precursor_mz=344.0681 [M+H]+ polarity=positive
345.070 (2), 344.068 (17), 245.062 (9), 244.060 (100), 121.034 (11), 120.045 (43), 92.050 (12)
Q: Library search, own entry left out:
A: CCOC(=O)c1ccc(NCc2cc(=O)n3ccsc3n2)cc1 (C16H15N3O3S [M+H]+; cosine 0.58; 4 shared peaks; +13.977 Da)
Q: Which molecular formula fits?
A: C14H12F3N3O2S
Q: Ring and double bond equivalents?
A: 9
Q: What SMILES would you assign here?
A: O=C(CCC(F)(F)F)Nc1ccc(C(=O)Nc2nccs2)cc1
Q: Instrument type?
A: Bruker timsTOF Pro 2
Q: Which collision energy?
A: stepped 20/40/60 eV
Q: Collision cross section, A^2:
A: 182.7
